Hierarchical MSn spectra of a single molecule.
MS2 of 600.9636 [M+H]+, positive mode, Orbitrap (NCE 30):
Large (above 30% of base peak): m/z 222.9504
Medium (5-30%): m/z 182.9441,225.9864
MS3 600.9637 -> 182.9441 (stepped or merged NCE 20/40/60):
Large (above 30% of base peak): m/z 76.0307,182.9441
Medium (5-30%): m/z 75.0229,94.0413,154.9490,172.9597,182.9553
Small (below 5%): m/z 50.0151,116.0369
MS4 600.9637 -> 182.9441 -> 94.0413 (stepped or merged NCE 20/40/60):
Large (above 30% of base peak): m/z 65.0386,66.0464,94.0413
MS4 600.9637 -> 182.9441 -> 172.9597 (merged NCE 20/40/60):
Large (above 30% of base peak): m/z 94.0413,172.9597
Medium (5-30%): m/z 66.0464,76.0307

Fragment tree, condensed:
C25H20Br2ClN4O2+ -(C18H16BrClN4O)-> C7H4BrO+
Q: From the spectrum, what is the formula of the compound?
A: C25H19Br2ClN4O2
Q: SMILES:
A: O=C(c1cnn2cc(Br)ccc12)N1CCN(C(=O)c2ccc(Br)cc2)C(c2ccc(Cl)cc2)C1
Q: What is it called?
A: eIF4A3-IN-2
